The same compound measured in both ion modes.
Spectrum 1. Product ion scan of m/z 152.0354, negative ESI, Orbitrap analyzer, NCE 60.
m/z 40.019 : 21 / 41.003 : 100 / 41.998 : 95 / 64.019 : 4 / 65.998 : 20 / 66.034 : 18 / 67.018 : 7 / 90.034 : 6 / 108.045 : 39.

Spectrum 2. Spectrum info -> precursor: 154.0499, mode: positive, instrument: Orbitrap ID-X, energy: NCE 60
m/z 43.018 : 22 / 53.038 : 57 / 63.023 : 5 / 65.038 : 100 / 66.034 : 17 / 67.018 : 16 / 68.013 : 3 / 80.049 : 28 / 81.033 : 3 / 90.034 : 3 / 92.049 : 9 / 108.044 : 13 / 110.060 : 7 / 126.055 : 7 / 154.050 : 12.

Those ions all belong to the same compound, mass 153.0427 from 152.0354 as [M-H]-; 153.0426 from 154.0499 as [M+H]+.
Which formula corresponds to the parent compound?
C7H7NO3
MS2 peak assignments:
from the [M-H]- precursor, 108.045 C6H6NO-, 90.034 C6H4N-, 66.034 C4H4N-, 64.019 C4H2N-, 41.998 CNO-
Assigned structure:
Cc1cc(=O)[nH]cc1C(=O)O
